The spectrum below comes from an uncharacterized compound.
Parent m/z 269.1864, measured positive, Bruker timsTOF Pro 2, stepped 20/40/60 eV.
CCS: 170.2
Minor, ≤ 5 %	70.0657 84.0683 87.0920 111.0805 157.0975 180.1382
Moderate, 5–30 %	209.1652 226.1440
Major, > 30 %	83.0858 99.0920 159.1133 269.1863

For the [M+H]+ case the neutral comes to 269.1864 - 1.0073 = 268.1791 Da.
A 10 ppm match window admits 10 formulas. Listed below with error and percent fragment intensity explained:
C14H24N2O3 +1.6 ppm, 98%
C8H25N6O2P +5.5 ppm, 92%
C7H21FN8O2 +7.4 ppm, 92%
Scoring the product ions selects C14H24N2O3 (mass error +1.6 ppm, RDBE 4).
Fragment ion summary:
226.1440 C12H20NO3+, loss of C2H5N
209.1652 C12H21N2O+, loss of acetic acid (C2H4O2)
159.1133 C7H15N2O2+, loss of C7H10O
111.0805 C7H11O+, loss of C7H14N2O2
99.0920 C5H11N2+, loss of C9H14O3
83.0858 C6H11+, loss of C8H14N2O3
70.0657 C4H8N+, loss of C10H17NO3
Structural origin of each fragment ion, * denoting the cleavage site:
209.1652 *CN1CCN(C(=O)C2CCCCC2)CC1
159.1133 *N1CCN(CCC(=O)O)CC1
111.0805 *C(=O)C1CCCCC1
99.0920 *CN1CCN(*)CC1
Correct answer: O=C(O)CCN1CCN(C(=O)C2CCCCC2)CC1 with formula C14H24N2O3
